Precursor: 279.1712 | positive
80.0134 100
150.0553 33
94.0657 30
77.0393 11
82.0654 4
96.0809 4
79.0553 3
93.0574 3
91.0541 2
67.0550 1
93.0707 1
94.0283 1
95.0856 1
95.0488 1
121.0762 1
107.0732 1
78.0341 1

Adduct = [M+H]+
Neutral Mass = 278.1630
Formula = C15H22N2O3
Smiles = CC1(C)CN(C(=O)c2onc3c2CCCC3)CCC1O
Name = 3,3-dimethyl-1-(4,5,6,7-tetrahydro-2,1-benzoxazole-3-carbonyl)piperidin-4-ol
Instrument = Bruker timsTOF Pro 2
Collision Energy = 60 eV
